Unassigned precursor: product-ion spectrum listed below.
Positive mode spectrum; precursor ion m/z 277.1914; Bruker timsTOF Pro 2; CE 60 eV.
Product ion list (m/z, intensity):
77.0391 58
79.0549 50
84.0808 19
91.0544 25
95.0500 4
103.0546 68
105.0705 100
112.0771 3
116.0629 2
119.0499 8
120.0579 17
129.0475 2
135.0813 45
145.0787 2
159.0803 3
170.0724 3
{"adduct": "[M+H]+", "formula": "C16H24N2O2", "smiles": "COc1ccccc1CCN(C)C(=O)C1CCC(N)C1"}
